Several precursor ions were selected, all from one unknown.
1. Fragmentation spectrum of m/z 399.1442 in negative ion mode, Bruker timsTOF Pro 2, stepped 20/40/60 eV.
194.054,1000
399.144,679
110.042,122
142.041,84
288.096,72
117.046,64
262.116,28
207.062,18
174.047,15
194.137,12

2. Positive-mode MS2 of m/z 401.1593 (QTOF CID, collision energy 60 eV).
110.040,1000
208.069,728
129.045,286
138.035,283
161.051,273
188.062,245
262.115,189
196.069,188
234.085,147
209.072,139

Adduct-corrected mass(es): 400.1515 from 399.1442 as [M-H]-; 400.1520 from 401.1593 as [M+H]+.
{"formula": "C21H19F3N4O", "fragments": "from the [M+H]+ precursor, 208.069 C10H8F2N3+, 161.051 C9H6FN2+, 138.035 C7H5FNO+, 129.045 C8H5N2+, 110.040 C6H5FN+", "smiles": "FC(F)c1nc(N2CCC(C(=O)Nc3ccc(F)cc3)CC2)c2ccccc2n1"}
